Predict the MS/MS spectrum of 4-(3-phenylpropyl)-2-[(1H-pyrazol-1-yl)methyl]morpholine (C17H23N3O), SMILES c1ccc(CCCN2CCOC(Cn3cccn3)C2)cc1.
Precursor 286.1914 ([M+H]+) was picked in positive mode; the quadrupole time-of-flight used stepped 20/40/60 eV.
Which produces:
     Peak m/z    norm. int.    Annotation
       69.045         0.023       C3H5N2+
       70.065         0.023        C4H8N+
       72.081         0.054       C4H10N+
       80.050         0.036        C5H6N+
       81.045         0.058       C4H5N2+
       91.055         0.267         C7H7+
      107.061         0.242       C6H7N2+
      114.092         0.104      C6H12NO+
      125.072         0.297      C6H9N2O+
      162.129         0.025      C11H16N+
      218.155         0.107     C14H20NO+
      286.192         1.000    C17H24N3O+
CCS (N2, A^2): 162.2
